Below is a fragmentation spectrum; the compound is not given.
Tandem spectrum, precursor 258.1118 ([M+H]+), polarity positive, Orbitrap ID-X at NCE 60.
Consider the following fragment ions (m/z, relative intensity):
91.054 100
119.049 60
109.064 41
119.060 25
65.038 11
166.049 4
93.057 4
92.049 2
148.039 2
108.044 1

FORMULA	C15H15NO3
CLASS	Carbonyl compounds
SMILES	C(=O)(O)Cc1ccc(C(=O)c2ccc(C)cc2)n1C
NAME	tolmetin
